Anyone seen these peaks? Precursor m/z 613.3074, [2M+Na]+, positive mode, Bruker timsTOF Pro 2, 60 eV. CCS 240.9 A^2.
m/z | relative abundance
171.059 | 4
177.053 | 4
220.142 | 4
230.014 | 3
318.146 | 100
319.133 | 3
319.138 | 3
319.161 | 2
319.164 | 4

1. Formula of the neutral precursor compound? C16H22FNO3
2. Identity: 2-(3-fluorophenyl)-N-[(4-hydroxyoxan-4-yl)methyl]-2-methylpropanamide
3. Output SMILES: CC(C)(C(=O)NCC1(O)CCOCC1)c1cccc(F)c1
